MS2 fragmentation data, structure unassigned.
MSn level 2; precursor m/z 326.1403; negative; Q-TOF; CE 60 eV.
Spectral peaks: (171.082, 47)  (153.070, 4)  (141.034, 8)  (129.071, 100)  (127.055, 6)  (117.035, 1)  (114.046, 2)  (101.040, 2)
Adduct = [M-H]-
Formula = C19H21NO4
Smiles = Cc1oc(-c2ccccc2)c(C(=O)NC2CCC(C(=O)O)C2)c1C
